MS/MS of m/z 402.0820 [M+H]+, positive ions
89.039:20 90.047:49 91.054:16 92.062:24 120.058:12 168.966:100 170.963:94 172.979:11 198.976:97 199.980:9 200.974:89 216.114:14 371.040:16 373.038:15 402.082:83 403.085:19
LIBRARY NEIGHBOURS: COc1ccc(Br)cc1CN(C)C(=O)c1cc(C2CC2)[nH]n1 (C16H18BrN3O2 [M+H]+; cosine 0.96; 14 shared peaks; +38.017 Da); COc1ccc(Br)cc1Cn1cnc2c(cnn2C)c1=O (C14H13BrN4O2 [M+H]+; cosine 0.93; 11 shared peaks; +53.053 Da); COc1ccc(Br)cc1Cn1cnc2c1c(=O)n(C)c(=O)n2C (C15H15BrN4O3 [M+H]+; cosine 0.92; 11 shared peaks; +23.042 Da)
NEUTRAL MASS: 401.0739
FORMULA: C19H20BrN3O2
FRAGMENTS: 198.976 C8H8BrO+; 168.966 C7H6Br+; 90.047 C7H6+
GROUPS: methoxy, tertiary amine, benzene ring, pyridine, pyrimidine, aryl bromide
SMILES: COc1ccc(Br)cc1CN(C)Cc1cc(=O)n2cc(C)ccc2n1
INSTRUMENT: Bruker timsTOF Pro 2
COLLISION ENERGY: 20/40/60 eV combined
CCS: 185.9
